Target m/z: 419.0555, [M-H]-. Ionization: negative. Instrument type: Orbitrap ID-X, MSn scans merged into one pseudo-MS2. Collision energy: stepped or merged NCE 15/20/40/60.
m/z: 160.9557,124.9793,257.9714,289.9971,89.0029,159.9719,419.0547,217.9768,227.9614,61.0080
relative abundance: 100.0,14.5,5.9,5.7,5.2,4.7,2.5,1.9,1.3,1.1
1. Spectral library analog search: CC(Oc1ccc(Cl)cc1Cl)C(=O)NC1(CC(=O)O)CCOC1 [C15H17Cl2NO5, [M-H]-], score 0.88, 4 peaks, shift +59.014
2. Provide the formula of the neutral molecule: C20H18Cl2N2O4
3. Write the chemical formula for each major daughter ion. 289.9971 C11H10Cl2NO4-; 257.9714 C10H6Cl2NO3-; 160.9557 C6H3Cl2O-; 124.9793 C6H2ClO-; 89.0029 C6HO-
4. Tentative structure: COC(=O)C(Cc1c[nH]c2ccccc12)NC(=O)COc1ccc(Cl)cc1Cl
